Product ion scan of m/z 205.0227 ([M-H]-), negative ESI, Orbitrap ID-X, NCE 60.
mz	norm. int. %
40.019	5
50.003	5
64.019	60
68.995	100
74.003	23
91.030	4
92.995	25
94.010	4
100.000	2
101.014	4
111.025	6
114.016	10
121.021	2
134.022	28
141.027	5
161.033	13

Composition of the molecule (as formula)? C7H5F3N2O2
Which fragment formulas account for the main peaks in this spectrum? 161.033 C6H4F3N2-, 74.003 C5N-, 68.995 CF3-
Neutral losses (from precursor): CO2 (carbon dioxide) to 161.033
State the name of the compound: 2-AMINO-4-(TRIFLUOROMETHYL)NICOTINIC ACID
Structural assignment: Nc1nccc(C(F)(F)F)c1C(=O)O
